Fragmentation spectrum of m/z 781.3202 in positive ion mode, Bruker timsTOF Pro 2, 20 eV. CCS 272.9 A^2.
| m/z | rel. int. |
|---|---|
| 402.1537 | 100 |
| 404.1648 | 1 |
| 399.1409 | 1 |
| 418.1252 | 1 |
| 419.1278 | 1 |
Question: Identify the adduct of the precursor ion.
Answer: [2M+Na]+
Question: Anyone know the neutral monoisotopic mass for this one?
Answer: 379.1644
Question: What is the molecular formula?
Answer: C20H21N5O3
Question: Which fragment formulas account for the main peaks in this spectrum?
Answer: 402.1537 C20H21N5NaO3+
